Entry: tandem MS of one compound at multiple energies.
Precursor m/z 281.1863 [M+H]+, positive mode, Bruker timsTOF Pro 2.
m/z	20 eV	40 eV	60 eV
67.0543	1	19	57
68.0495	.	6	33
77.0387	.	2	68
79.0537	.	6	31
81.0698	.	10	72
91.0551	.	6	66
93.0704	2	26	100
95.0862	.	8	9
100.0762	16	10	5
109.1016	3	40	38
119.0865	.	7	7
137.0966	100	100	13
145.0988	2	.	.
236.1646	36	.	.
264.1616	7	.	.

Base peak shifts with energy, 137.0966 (C9H13O+) first, then 93.0704 (C7H9+) at the top of the ramp.
- Fragment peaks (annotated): 236.1646 C14H22NO2+; 137.0966 C9H13O+; 109.1016 C8H13+; 100.0762 C5H10NO+; 93.0704 C7H9+; 91.0551 C7H7+; 81.0698 C6H9+; 79.0537 C6H7+
- Molecular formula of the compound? C15H24N2O3
- Suggested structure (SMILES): O=C(C=C1CCC(C)CC1)N1CC(OC)CC1C(N)=O
